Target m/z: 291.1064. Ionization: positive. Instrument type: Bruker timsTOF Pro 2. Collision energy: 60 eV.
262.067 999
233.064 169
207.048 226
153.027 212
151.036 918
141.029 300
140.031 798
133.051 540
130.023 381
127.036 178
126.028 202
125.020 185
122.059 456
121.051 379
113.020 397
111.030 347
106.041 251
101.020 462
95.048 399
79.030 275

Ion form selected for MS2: [M+H]+. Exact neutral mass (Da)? 290.0979. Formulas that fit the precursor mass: C13H19FO4S (+1.1 ppm), C16H16ClFN2 (+1.8 ppm), C14H15FN4S (-3.5 ppm), C14H12F2N4O (+4.2 ppm); 40 CHNOPSFCl formulas within 10 ppm. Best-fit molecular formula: C14H12F2N4O. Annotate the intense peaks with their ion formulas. 262.067 C12H8F2N4O+, 233.064 C11H7F2N4+, 133.051 C6H5N4+, 121.051 C5H5N4+, 113.020 C6H3F2+, 101.020 C5H3F2+. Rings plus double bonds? 10. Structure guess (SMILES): CCCc1cc(Oc2cc(F)ccc2F)n2ncnc2n1.
